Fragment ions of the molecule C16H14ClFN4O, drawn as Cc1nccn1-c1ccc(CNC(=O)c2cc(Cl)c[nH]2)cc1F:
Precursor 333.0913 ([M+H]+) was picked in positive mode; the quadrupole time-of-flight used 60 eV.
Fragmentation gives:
big peaks (30-100%)	148.056, 190.091 [C11H11FN2+], 206.109 [C11H13FN3+]
mid-size peaks (5-30%)	81.045 [C4H5N2+], 109.045 [C7H6F+], 122.053, 128.050, 136.056 [C8H7FN+], 175.067 [C10H8FN2+], 177.083 [C10H10FN2+]
small peaks (0-5%)	101.039, 189.082 [C11H10FN2+]
Collision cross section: 185.4
